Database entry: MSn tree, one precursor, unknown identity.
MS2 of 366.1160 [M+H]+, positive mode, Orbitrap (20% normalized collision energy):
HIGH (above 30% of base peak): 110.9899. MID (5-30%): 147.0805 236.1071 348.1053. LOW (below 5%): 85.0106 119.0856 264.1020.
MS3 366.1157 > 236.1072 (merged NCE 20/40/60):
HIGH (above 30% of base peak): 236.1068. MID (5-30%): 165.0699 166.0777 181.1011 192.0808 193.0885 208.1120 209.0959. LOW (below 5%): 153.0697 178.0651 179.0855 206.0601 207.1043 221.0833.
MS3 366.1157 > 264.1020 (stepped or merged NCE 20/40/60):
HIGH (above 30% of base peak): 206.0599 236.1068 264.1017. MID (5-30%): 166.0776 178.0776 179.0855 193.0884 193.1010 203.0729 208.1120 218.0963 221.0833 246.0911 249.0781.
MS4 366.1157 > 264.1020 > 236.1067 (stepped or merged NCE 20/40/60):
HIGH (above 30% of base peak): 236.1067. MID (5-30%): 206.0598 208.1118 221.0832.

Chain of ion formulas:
C21H20NO3S+ -(C5H6O2S)-> C16H14NO+
C21H20NO3S+ -(C4H6OS)-> C17H14NO2+ -(CO)-> C16H14NO+
{"formula": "C21H19NO3S", "smiles": "Cc1ccc(C(=O)COc2cccc(NC(=O)c3cccs3)c2)cc1C"}
